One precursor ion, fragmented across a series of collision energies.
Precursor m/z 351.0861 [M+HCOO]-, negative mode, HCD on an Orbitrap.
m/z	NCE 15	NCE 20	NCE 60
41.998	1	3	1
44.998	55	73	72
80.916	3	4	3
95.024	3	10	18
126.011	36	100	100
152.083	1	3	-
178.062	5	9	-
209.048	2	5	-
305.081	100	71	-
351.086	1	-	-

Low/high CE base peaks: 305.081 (C14H14ClN4O2-) / 126.011 (C6H5ClN-).
What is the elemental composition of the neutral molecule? C14H15ClN4O2. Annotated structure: N(C(=O)NCCCn1ncccc1=O)c1ccc(Cl)cc1.
